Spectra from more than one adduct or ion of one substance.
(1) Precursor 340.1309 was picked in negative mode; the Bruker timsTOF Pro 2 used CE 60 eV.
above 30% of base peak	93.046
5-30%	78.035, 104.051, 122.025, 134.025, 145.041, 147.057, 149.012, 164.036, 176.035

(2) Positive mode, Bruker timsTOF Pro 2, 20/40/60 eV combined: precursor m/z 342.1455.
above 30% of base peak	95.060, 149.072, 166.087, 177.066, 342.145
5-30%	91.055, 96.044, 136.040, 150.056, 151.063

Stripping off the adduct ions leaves 341.1382 from 340.1309 as [M-H]-, 341.1382 from 342.1455 as [M+H]+.
FORMULA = C18H19N3O4
FRAGMENTS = from the [M+H]+ precursor, 177.066 C9H9N2O2+, 166.087 C9H12NO2+, 151.063 C8H9NO2+, 149.072 C8H9N2O+, 95.060 C5H7N2+
NAME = 1-(2,4-dimethoxyphenyl)-5-oxo-N-(pyridin-4-yl)pyrrolidine-3-carboxamide
SMILES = COc1ccc(N2CC(C(=O)Nc3ccncc3)CC2=O)c(OC)c1
